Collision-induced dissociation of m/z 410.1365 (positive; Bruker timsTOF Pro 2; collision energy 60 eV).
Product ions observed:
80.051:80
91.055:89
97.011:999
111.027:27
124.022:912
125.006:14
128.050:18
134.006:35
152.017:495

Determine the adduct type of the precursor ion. [M+H]+
Q: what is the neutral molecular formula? C22H23N3OS2
Looking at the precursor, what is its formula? C22H24N3OS2+
Fragmentation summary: 152.017 C7H6NOS+, 134.006 C7H4NS+, 124.022 C6H6NS+, 97.011 C5H5S+, 91.055 C7H7+
Any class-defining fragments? 91.055 = benzyl/tropylium
What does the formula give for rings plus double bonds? 13
Can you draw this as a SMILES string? O=C(NCC(c1ccccc1)N1CCc2sccc2C1)c1scnc1C1CC1
Any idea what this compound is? 4-cyclopropyl-N-(2-phenyl-2-{4H,5H,6H,7H-thieno[3,2-c]pyridin-5-yl}ethyl)-1,3-thiazole-5-carboxamide
